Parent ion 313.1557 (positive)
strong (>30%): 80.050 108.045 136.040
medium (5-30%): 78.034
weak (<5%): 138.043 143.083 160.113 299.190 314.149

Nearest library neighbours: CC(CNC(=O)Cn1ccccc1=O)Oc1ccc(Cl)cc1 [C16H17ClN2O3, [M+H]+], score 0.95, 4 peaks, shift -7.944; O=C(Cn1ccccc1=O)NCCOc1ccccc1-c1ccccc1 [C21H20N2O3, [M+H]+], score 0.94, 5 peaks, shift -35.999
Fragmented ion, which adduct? [M+H]+
Neutral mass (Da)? 312.1474
Which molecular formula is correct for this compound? C18H20N2O3
Identify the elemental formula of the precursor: C18H21N2O3+
Assign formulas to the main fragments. 136.040 C7H6NO2+; 108.045 C6H6NO+; 80.050 C5H6N+; 78.034 C5H4N+
Propose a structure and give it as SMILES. O=C(Cn1ccccc1=O)Nc1cccc(OC2CCCC2)c1
Instrument: Bruker timsTOF Pro 2
Energy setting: stepped 20/40/60 eV
